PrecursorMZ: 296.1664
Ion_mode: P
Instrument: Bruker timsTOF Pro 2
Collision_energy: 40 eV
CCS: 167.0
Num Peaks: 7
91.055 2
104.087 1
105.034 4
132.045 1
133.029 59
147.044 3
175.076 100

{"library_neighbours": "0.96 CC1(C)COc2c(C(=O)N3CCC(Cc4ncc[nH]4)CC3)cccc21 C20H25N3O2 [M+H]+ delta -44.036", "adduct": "[M+H]+", "formula": "C16H22FNO3", "rdbe": "6", "name": "N-(4-fluoro-1-hydroxy-2-methylbutan-2-yl)-2,2-dimethyl-2,3-dihydro-1-benzofuran-7-carboxamide", "smiles": "CC(CO)(CCF)NC(=O)c1cccc2c1OC(C)(C)C2"}
